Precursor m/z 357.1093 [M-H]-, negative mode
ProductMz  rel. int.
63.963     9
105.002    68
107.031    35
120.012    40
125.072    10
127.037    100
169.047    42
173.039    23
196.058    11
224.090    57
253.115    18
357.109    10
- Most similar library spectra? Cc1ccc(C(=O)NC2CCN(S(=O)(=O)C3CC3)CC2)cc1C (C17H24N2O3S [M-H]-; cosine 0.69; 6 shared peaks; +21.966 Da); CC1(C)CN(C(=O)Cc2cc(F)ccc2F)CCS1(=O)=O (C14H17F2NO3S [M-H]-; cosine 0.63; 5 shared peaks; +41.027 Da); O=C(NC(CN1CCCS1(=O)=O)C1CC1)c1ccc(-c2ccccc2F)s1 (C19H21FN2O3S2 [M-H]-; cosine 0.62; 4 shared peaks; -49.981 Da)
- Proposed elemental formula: C16H20F2N2O3S
- Can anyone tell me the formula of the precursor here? C16H19F2N2O3S-
- Annotated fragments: 224.090 C12H12F2NO-; 127.037 C7H5F2-; 105.002 C3H5O2S-
- Which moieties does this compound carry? amide; sulfonamide; benzene ring; piperidine
- Please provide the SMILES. O=C(NC1CCN(S(=O)(=O)C2CC2)CC1)c1ccc(C(F)F)cc1
- Which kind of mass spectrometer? Bruker timsTOF Pro 2
- Collision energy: 40 eV
- CCS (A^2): 184.8
